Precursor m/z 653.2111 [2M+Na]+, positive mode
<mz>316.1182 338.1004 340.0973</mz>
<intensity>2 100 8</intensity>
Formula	C15H19F2NO2S
Instrument	Bruker timsTOF Pro 2
Collision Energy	20/40/60 eV combined
Ccs	258.2
